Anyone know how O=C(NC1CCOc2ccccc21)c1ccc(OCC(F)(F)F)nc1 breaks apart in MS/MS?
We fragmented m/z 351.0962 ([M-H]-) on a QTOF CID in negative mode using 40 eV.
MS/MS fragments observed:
>30% at m/z 239.0466 [C13H7N2O3-] 240.0542 [C13H8N2O3-] 323.0663 [C15H10F3N2O3-].
5-30% at m/z 76.0196 [C5H2N-] 93.0220 [C5H3NO-] 93.0351 [C6H5O-] 99.0061 [C2H2F3O-] 118.0300 [C7H4NO-] 176.0330 [C7H5F3NO-] 211.0513 [C12H7N2O2-].
<5% at m/z 68.9962 [CF3-] 121.0164 [C6H3NO2-] 212.0594 [C12H8N2O2-] 283.0522 [C15H8FN2O3-].
